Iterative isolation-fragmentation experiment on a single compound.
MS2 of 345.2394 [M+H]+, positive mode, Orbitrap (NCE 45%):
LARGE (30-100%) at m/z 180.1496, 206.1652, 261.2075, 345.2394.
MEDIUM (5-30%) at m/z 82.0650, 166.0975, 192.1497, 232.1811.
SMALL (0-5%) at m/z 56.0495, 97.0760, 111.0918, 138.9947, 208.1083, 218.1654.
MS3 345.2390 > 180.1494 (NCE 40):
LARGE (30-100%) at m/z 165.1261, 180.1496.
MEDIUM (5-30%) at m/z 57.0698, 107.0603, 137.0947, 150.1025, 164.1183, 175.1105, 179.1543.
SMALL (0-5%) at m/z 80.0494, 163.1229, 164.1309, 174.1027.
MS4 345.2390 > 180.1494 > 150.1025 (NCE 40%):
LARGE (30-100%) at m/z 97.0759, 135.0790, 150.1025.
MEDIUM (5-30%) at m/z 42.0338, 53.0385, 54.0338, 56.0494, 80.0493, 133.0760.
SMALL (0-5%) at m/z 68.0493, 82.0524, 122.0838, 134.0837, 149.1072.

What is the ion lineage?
C18H29N6O+ -(C8H11N3O)-> C10H18N3+ -(C2H6)-> C8H12N3+
Formula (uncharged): C18H28N6O. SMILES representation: CCc1cc(N2CCN(Cc3nnc(C)o3)CC2)nc(C(C)(C)C)n1.
